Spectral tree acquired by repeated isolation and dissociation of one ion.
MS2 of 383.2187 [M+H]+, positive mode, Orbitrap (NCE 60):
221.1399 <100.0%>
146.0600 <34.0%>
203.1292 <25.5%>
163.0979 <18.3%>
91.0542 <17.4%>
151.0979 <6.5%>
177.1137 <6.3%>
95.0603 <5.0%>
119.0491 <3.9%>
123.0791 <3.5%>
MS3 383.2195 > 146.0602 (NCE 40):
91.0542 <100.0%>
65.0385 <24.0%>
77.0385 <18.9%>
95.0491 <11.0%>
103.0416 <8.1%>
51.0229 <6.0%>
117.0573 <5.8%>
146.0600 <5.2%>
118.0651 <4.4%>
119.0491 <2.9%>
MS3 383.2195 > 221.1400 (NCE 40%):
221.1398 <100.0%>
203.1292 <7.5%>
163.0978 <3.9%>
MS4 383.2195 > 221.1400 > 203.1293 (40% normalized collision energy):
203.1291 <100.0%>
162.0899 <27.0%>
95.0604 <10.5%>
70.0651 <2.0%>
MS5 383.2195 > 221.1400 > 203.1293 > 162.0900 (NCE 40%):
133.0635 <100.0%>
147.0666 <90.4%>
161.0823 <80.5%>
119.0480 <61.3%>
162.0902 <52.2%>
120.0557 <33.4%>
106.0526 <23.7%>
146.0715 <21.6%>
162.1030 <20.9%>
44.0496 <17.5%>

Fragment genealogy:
C20H27N6O2+ -(C11H19N5O)-> C9H8NO+
C20H27N6O2+ -(C9H10N2O)-> C11H17N4O+ -(H2O)-> C11H15N4+ -(C3H5)-> C8H10N4+
- Suggest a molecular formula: C20H26N6O2
- Give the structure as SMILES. COc1ccc(CNCC2CC(O)CN2c2cc(N(C)C)ncn2)cc1C#N
